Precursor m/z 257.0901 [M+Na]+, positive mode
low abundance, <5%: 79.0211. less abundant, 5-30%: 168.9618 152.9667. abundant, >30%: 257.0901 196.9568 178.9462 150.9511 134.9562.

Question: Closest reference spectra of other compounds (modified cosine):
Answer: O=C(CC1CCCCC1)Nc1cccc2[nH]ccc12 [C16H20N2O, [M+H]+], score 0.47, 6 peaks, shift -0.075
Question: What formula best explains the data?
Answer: C12H14N2O3
Question: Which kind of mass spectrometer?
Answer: Orbitrap ID-X
Question: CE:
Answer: NCE 20
